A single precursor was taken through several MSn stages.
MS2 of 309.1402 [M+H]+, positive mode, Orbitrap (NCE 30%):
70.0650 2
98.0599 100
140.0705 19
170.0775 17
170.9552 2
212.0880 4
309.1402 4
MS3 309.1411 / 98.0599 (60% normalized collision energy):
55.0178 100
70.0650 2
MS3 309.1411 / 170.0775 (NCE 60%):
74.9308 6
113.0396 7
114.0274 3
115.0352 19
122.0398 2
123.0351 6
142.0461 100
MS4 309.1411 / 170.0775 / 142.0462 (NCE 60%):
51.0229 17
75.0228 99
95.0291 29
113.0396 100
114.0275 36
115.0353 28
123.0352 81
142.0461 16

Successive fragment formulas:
C16H19F2N2O2+, minus C11H11F2NO gives C5H8NO+
C16H19F2N2O2+, minus C7H9NO2 gives C9H10F2N+, minus C2H4 gives C7H6F2N+
FORMULA	C16H18F2N2O2
SMILES	O=C1CCCC(CC(=O)N2CCCc3cc(F)c(F)cc32)N1
